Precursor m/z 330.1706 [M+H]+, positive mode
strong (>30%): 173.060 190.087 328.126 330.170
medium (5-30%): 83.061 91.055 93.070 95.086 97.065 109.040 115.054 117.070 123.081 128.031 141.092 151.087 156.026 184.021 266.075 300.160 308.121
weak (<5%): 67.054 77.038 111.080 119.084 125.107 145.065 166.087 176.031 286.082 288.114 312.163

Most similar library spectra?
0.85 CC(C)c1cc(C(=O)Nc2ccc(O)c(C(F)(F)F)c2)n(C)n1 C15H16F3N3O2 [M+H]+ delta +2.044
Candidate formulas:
C19H23NO4 (+1.9 ppm), C9H24FN7O3S (-3.7 ppm), C9H22ClF2N9 (-6.5 ppm); 35 CHNOPSFCl formulas within 10 ppm
Formula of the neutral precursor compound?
C19H23NO4
Major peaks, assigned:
190.087 C11H12NO2+, 173.060 C11H9O2+, 141.092 C8H13O2+
Diagnostic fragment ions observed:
77.038 = phenyl
SMILES:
Cc1c(C(=O)NC2CCOC23CCOCC3)oc2c(C)cccc12
MS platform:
Bruker timsTOF Pro 2
Which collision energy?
stepped 20/40/60 eV
CCS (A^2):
180.0
